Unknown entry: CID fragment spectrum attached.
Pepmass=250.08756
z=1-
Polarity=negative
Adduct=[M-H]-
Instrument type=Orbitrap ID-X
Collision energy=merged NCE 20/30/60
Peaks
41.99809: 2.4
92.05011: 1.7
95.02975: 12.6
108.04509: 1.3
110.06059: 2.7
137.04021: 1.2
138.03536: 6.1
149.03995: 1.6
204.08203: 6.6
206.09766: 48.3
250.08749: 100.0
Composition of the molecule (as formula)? C13H14FNO3. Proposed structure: O=C(O)C1CCN(C(=O)c2ccc(F)cc2)CC1.
